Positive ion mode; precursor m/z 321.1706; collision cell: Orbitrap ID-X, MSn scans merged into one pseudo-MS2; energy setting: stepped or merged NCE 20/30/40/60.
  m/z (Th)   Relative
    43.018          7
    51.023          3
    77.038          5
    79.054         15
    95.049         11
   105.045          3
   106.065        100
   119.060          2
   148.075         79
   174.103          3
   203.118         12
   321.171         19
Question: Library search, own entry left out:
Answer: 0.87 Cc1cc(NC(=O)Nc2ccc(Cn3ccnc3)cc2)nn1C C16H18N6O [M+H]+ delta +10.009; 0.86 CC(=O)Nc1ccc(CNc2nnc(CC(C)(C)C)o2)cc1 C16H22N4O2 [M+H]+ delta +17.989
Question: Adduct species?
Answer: [M+H]+
Question: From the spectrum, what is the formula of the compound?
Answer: C19H20N4O
Question: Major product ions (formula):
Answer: 203.118 C12H15N2O+, 174.103 C10H12N3+, 148.075 C9H10NO+, 106.065 C7H8N+, 79.054 C6H7+, 77.038 C6H5+, 51.023 C4H3+, 43.018 C2H3O+
Question: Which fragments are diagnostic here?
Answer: 77.038 = phenyl
Question: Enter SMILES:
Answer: CC(=O)Nc1ccc(CN2CC(n3cnc4ccccc43)C2)cc1
